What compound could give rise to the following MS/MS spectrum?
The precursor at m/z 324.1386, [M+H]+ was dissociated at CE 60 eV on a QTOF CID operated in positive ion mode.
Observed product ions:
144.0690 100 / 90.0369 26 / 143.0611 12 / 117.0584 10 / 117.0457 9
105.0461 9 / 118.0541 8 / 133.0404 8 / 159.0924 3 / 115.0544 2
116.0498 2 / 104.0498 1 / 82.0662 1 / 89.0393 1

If [M+H]+ is correct, the neutral compound is 324.1386 - 1.0073 = 323.1313 Da.
Elemental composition C15H21N3O3S (+3.0 ppm, RDBE 7), picked from 42 formulas within 10 ppm.
Diagnostic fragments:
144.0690 C9H8N2+, loss of C6H14NO3S
143.0611 C9H7N2+, loss of C6H15NO3S
118.0541 C7H6N2+, loss of C8H16NO3S
117.0457 C7H5N2+, loss of C8H17NO3S
90.0369 C3H8NS+, loss of C12H14N2O3
Result: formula C15H21N3O3S, SMILES CC(C)n1ncc2cc(S(=O)(=O)N3CCC(O)CC3)ccc21
